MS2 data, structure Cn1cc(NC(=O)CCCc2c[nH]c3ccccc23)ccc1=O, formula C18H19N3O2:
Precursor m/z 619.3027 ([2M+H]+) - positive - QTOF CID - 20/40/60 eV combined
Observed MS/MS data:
Abundant, 30-100%:
310.156 [C18H20N3O2+]	186.092 [C12H12NO+]
Less abundant, 5-30%:
125.072 [C6H9N2O+]	193.097 [C10H13N2O2+]
